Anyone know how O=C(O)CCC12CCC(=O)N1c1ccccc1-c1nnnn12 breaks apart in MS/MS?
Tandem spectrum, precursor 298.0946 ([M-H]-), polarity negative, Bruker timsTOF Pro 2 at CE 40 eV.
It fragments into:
- over 30%: 142.0662 [C10H8N-],170.0626 [C11H8NO-],197.0725
- 5 to 30%: 116.0505 [C8H6N-],131.0374,143.0617,144.0454 [C9H6NO-],144.0822 [C10H10N-],156.0822 [C11H10N-],168.0566,180.0813,182.0642,183.0691 [C10H7N4-],184.0763 [C12H10NO-],198.0817,224.0827
